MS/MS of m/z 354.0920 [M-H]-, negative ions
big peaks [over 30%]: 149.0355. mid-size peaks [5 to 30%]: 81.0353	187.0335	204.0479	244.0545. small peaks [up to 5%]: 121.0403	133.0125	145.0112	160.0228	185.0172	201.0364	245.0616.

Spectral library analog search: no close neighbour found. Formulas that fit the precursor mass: C18H17N3O3S (+0.6 ppm), C15H18FN3O4S (-2.6 ppm), C19H10FN7 (+3.1 ppm), C11H11F6N7 (+3.6 ppm), C14H13N9OS (+8.2 ppm); 93 CHNOPSFCl formulas within 10 ppm. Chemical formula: C18H17N3O3S. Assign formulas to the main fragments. 244.0545 C12H10N3OS-; 187.0335 C10H7N2S-; 81.0353 C5H5O-. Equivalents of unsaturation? 12. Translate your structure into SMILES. CC(=O)NCc1ccc(-c2csc(NC(=O)c3occc3C)n2)cc1. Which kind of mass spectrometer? Bruker timsTOF Pro 2. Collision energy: 60 eV. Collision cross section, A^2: 197.1.
